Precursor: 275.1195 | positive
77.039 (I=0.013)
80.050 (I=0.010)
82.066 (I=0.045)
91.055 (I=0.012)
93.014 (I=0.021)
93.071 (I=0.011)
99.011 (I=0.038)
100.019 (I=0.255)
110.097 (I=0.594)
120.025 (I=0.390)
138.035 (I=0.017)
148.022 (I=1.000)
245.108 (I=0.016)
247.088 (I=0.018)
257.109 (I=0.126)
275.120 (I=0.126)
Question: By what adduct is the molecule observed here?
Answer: [M+H]+
Question: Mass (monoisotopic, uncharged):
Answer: 274.1118
Question: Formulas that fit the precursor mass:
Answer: C17H19ClO (-0.8 ppm), C6H17F2N6O2P (+1.3 ppm), C15H15FN2O2 (+1.7 ppm), C15H18N2OS (-6.4 ppm), C9H17F3N2O4 (-6.6 ppm); 25 CHNOPSFCl formulas within 10 ppm
Question: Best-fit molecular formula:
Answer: C15H15FN2O2
Question: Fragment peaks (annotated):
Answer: 257.109 C15H14FN2O+, 120.025 C7H3FN+, 110.097 C7H12N+, 82.066 C5H8N+
Question: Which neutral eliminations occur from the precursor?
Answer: H2O (water) to 257.109
Question: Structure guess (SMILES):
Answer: N#Cc1cc(C(=O)N2CCCC3OCCC32)ccc1F
Question: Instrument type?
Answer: Bruker timsTOF Pro 2
Question: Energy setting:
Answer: stepped 20/40/60 eV
Question: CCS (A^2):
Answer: 165.0
